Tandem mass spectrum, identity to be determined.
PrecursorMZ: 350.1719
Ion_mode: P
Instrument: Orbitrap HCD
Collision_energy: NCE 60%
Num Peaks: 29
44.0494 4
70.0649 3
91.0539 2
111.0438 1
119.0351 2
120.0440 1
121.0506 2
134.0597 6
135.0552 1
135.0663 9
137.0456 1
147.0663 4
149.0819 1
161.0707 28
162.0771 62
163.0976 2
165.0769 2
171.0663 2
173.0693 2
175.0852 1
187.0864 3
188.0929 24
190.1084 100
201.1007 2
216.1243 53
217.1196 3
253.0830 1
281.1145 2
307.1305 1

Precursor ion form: [M+H]+. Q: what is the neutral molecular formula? C18H19N7O. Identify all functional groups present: aniline nitrogen, benzene ring, piperazine, imidazole, pyrimidine. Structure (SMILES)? CCn1cnc2c(N3CCN(c4nc5ccccc5o4)CC3)ncnc21. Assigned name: 6-[4-(1,3-benzoxazol-2-yl)piperazin-1-yl]-9-ethyl-9H-purine.
